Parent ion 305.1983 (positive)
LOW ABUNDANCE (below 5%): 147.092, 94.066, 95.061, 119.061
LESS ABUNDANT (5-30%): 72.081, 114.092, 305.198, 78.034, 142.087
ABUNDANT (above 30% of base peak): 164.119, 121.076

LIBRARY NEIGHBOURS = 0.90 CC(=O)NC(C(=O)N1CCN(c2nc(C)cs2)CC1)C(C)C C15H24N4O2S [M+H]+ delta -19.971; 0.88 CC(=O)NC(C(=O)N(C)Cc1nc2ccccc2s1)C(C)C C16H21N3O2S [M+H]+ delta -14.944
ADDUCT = [M+H]+
FORMULA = C16H24N4O2
DIAGNOSTIC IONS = 72.081 = valine immonium
GROUPS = amide; pyridine; piperazine
SMILES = CC(=O)NC(C(=O)N1CCN(c2ccccn2)CC1)C(C)C
NAME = N-{3-methyl-1-oxo-1-[4-(pyridin-2-yl)piperazin-1-yl]butan-2-yl}acetamide
INSTRUMENT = Bruker timsTOF Pro 2
COLLISION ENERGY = stepped 20/40/60 eV
CCS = 167.3
